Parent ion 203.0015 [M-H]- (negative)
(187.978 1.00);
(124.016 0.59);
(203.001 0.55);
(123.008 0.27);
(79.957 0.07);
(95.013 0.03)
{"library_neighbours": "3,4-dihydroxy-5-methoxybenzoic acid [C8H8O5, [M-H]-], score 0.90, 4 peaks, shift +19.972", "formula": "C7H8O5S", "fragments": "187.978 C6H4O5S-, 79.957 O3S-", "diagnostic_ions": "79.957 = SO3 radical anion", "class": "Methoxyphenols", "smiles": "COc1cc(S(=O)(=O)O)ccc1O", "name": "4-hydroxy-3-methoxybenzenesulfonic acid", "instrument": "Orbitrap ID-X", "collision_energy": "NCE 20/30/60 merged"}
